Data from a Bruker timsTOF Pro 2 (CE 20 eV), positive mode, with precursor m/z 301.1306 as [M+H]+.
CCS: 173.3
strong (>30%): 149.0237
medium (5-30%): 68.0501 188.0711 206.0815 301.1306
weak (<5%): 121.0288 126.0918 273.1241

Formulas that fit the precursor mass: C14H24Cl2F2 (+3.4 ppm), C15H16N4O3 (+3.6 ppm), C11H20F3N2O2P (+6.2 ppm), C11H22ClFN2O4 (-6.3 ppm), C12H26ClO4P (-8.0 ppm); 37 CHNOPSFCl formulas within 10 ppm. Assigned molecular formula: C15H16N4O3. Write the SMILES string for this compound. Cn1cc(CN(C(=O)c2ccc(C(=O)O)cc2)C2CC2)nn1.
